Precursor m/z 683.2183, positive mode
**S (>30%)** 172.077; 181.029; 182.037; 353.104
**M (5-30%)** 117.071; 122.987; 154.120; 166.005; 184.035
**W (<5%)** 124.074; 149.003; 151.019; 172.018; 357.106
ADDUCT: [2M+Na]+
NEUTRAL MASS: 330.1150
FORMULA: C16H18N4O2S
FRAGMENTS: 353.104 C16H18N4NaO2S+; 182.037 C5H9N3NaOS+; 166.005 C4H5N3NaOS+
NAME: 4-(2-methoxyethyl)-3-{[1-(5-phenyl-1,3-oxazol-2-yl)ethyl]sulfanyl}-4H-1,2,4-triazole
SMILES: COCCn1cnnc1SC(C)c1ncc(-c2ccccc2)o1
INSTRUMENT: Bruker timsTOF Pro 2
COLLISION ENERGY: 60 eV
CCS: 264.2
